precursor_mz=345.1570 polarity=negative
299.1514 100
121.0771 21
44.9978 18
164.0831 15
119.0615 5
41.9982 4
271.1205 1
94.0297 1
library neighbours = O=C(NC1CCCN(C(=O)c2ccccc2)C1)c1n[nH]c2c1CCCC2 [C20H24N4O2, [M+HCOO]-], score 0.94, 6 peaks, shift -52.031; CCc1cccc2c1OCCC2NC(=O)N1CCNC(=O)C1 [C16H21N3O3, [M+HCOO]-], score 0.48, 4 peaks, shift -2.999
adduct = [M+HCOO]-
formula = C16H20N4O2
neutral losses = CH2O2 (formic acid from the adduct) to 299.1514
name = N-[(2-ETHOXYPYRIDIN-3-YL)METHYL]-4,5,6,7-TETRAHYDRO-1H-INDAZOLE-3-CARBOXAMIDE
smiles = CCOc1ncccc1CNC(=O)c1n[nH]c2c1CCCC2
instrument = Orbitrap ID-X
collision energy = NCE 15/20/60 merged
